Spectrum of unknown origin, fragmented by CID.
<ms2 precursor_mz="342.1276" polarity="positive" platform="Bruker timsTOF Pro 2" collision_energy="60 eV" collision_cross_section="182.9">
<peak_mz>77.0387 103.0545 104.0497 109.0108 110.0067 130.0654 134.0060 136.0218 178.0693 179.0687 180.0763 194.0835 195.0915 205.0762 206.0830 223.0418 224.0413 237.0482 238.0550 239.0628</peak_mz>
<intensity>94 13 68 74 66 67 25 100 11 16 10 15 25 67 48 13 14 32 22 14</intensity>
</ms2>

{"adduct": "[M+H]+", "formula": "C18H19N3O2S", "smiles": "OC1CN(Cc2cn(-c3ccccc3)nc2-c2cccs2)CC1O", "name": "(3R,4S)-1-{[1-phenyl-3-(thiophen-2-yl)-1H-pyrazol-4-yl]methyl}pyrrolidine-3,4-diol"}
